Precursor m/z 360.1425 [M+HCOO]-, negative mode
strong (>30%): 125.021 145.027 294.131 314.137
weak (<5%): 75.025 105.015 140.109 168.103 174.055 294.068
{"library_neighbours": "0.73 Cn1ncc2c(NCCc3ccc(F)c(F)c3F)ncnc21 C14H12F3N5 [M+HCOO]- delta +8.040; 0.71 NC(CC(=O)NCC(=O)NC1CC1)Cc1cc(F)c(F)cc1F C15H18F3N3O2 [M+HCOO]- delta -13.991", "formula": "C16H20F3NO2", "precursor_ion": "C17H21F3NO4-", "smiles": "C(O)C1CCCC(CNC(=O)c2cccc(C(F)F)c2F)C1", "instrument": "Bruker timsTOF Pro 2", "collision_energy": "stepped 20/40/60 eV", "ccs": "181.3"}
